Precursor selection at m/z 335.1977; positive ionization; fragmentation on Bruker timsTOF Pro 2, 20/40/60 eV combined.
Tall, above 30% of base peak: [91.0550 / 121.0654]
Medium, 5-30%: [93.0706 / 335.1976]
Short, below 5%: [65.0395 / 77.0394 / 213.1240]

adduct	[M+H]+
neutral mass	334.1893
precursor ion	C18H27N2O4+
fragments	121.0654 C8H9O+; 93.0706 C7H9+; 91.0550 C7H7+
diagnostic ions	91.0550 = benzyl/tropylium
formula	C18H26N2O4
rdbe	7
groups	amide; methoxy; secondary amine; benzene ring; morpholine
smiles	COc1ccccc1CN(CC1CCCO1)C(=O)C1CNCCO1
